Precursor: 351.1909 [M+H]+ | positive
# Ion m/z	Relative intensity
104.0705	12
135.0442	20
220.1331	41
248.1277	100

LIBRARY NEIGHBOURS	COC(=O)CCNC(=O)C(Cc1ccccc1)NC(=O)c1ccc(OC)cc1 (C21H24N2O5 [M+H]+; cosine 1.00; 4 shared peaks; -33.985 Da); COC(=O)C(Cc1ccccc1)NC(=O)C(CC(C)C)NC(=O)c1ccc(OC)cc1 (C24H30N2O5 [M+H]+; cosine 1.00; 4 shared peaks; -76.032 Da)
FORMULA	C18H26N2O5
FRAGMENTS	248.1277 C14H18NO3+, 220.1331 C13H18NO2+, 135.0442 C8H7O2+, 104.0705 C4H10NO2+
DIAGNOSTIC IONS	135.0442 = methylenedioxybenzyl or methoxybenzoyl
SMILES	COC(=O)CCNC(=O)C(CC(C)C)NC(=O)c1ccc(OC)cc1
INSTRUMENT	Orbitrap ID-X
COLLISION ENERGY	NCE 15
